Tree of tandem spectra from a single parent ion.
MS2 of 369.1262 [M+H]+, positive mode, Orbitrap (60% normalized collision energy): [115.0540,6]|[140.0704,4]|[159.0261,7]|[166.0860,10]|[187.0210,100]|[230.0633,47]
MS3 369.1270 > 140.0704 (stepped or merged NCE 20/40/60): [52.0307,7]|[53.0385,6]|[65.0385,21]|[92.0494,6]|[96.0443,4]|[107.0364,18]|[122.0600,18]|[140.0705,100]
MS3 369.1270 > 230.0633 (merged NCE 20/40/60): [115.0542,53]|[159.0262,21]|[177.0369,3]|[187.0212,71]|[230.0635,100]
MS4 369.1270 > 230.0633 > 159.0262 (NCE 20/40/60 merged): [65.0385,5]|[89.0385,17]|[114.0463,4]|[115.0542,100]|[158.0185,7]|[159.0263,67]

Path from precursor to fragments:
C20H21N2O3S+ -(C13H11NOS)-> C7H10NO2+
C20H21N2O3S+ -(C7H9NO2)-> C13H12NOS+ -(C3H5NO)-> C10H7S+
1. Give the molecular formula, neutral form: C20H20N2O3S
2. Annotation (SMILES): COc1cc(C)n(CCNC(=O)c2ccc(-c3ccsc3)cc2)c(=O)c1
